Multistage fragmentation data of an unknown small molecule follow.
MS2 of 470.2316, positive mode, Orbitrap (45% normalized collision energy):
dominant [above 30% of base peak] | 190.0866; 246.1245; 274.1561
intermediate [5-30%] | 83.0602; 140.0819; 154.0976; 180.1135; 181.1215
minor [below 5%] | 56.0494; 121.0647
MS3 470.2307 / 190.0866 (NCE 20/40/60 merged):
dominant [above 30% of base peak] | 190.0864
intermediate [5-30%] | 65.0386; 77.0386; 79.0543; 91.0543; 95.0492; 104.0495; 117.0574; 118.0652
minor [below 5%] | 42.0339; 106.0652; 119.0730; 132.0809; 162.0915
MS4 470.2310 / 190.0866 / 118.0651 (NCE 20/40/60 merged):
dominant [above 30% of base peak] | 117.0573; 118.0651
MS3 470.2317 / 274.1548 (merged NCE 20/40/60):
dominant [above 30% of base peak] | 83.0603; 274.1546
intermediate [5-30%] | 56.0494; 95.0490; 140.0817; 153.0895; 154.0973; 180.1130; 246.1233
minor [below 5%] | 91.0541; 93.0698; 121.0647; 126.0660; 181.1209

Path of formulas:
C25H33ClN5O2+, minus C10H13ClN2 gives C15H20N3O2+
Question: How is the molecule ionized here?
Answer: [M+H]+
Question: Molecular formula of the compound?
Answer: C25H32ClN5O2
Question: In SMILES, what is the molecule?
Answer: CCc1nn(CCCN2CCN(c3cccc(Cl)c3)CC2)c(=O)n1CCOc1ccccc1
Question: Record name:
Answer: nefazodone
